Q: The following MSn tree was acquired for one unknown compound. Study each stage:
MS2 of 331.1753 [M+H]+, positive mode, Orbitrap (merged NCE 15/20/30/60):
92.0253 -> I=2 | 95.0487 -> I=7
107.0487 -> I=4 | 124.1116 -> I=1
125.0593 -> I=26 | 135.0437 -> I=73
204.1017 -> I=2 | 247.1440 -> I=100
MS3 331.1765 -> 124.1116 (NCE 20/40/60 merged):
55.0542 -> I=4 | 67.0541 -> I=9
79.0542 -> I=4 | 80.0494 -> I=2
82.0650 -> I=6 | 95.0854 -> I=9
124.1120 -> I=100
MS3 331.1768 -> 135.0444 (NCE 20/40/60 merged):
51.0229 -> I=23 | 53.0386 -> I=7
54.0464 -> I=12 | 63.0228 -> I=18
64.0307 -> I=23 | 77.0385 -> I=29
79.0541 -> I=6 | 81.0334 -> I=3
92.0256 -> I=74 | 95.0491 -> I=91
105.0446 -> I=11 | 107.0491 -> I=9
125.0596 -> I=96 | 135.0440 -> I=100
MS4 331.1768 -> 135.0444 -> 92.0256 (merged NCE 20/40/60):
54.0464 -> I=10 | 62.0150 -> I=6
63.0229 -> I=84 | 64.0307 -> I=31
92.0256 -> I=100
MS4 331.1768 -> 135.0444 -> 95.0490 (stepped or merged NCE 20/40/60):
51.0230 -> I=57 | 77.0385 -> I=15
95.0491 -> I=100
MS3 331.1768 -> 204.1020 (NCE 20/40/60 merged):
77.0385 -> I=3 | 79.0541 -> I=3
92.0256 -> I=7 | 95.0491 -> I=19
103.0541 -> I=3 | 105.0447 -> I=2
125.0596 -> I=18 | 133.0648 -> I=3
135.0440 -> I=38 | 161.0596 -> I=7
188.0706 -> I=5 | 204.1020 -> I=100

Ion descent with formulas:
C17H23N4O3+ -(C9H16N4O)-> C8H7O2+ -(C2H3O)-> C6H4O+
C17H23N4O3+ -(C9H16N4O)-> C8H7O2+ -(C2O)-> C6H7O+
C17H23N4O3+ -(C5H9N3O)-> C12H14NO2+
{"formula": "C17H22N4O3", "smiles": "COc1cccc(C(=O)N2CCN(C(C)c3nc(C)no3)CC2)c1"}
